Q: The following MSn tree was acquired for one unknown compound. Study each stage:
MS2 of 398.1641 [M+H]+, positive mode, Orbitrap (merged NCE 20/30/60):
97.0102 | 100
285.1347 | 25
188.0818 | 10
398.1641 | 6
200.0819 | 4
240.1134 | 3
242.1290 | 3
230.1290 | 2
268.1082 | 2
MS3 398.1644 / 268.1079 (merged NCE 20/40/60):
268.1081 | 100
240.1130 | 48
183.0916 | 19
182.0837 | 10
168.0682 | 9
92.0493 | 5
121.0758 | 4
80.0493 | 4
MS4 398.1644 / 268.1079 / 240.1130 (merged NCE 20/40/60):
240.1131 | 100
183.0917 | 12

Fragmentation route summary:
C20H24N5O2S+, minus C5H10N2S gives C15H14N3O2+, minus CO gives C14H14N3O+
Top-ranked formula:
C20H23N5O2S
Compound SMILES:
Cn1nc(C2CCCN(C(=O)NCc3cccs3)C2)n(-c2ccccc2)c1=O
